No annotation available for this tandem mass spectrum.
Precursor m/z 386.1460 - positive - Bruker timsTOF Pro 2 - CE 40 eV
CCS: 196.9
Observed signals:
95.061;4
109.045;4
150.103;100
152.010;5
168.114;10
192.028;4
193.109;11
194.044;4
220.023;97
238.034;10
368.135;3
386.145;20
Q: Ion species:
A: [M+H]+
Q: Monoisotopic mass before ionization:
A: 385.1373
Q: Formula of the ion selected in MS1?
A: C19H21FN5OS+
Q: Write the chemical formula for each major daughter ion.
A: 368.135 C19H19FN5S+; 238.034 C14H8NOS+; 220.023 C11H7FNOS+; 194.044 C10H9FNS+; 193.109 C9H13N4O+; 192.028 C10H7FNS+; 109.045 C7H6F+
Q: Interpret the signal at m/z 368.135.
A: C19H19FN5S+
Q: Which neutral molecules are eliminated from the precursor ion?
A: H2O (water) to 368.135
Q: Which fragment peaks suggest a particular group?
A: 109.045 = fluorobenzyl
Q: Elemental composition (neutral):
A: C19H20FN5OS
Q: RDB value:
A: 12
Q: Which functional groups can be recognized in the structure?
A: amide; benzene ring; thiazole; aryl fluoride
Q: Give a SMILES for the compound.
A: CCc1nc2n(n1)CC(NC(=O)c1csc(Cc3ccc(F)cc3)n1)CC2
